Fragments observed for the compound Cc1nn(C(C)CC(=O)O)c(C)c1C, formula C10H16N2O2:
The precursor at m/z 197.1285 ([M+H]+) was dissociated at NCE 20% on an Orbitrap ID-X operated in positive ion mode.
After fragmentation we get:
major: m/z 111.0912 [C6H11N2+] 179.1175 [C10H15N2O+] 197.1280 [C10H17N2O2+]
moderate: m/z 69.0331 [C4H5O+] 137.1069 [C8H13N2+] 151.1225 [C9H15N2+]
minor: m/z 87.0436 [C4H7O2+] 106.9995
